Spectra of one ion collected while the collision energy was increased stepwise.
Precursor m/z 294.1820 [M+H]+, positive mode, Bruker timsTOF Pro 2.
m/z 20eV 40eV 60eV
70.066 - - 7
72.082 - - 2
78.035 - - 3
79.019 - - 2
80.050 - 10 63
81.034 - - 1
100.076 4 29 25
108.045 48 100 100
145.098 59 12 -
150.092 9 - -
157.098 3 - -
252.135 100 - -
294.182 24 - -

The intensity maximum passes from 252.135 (C12H18N3O3+) at low energy to 108.045 (C6H6NO+) at high energy.
{"fragments": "252.135 C12H18N3O3+, 145.098 C6H13N2O2+, 108.045 C6H6NO+, 100.076 C5H10NO+, 80.050 C5H6N+", "formula": "C15H23N3O3", "smiles": "CC(C)Oc1ccc(CNC(=O)C2CN(C)CCO2)cn1"}
